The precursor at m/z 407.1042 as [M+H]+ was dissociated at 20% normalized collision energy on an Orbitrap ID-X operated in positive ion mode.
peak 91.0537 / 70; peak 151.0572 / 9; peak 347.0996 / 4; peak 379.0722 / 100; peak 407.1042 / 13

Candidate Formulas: C14H17ClF2N6O4 (+0.3 ppm), C20H17F3N2O2S (+1.6 ppm), C14H19FN4O7S (+2.6 ppm); 107 CHNOPSFCl formulas within 5 ppm
Formula: C20H17F3N2O2S
Groups: benzene ring, pyrimidine, trifluoromethyl
Smiles: c1(OCc2ccccc2)cccc(-c2cc(C(F)(F)F)nc([S+]([O-])CC)n2)c1
Name: BETP
